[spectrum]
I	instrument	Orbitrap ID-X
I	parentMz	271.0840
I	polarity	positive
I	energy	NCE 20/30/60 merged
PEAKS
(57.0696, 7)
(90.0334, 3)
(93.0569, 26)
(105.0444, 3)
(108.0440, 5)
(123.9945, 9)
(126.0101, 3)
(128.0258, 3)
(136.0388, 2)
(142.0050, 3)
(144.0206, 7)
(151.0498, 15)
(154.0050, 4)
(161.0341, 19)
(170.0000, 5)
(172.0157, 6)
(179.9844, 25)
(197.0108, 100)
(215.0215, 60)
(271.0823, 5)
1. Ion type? [M+H]+
2. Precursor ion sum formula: C12H16ClN2O3+
3. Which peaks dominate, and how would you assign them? 215.0215 C8H8ClN2O3+; 197.0108 C8H6ClN2O2+; 179.9844 C8H3ClNO2+; 161.0341 C8H5N2O2+; 93.0569 C6H7N+
4. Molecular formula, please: C12H15ClN2O3
5. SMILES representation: C(=O)(O)c1ccc(Cl)c(NC(=O)NC(C)(C)C)c1
